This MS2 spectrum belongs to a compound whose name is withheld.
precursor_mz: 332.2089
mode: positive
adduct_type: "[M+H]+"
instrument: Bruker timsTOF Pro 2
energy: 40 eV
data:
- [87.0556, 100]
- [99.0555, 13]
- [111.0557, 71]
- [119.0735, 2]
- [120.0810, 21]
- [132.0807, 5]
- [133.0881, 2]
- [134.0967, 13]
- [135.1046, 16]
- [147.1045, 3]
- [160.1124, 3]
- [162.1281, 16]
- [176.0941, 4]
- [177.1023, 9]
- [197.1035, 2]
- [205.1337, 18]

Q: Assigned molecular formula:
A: C17H25N5O2
Q: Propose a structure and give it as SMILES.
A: CCN(CCNC(=O)NCCc1nc(C)no1)c1ccccc1C
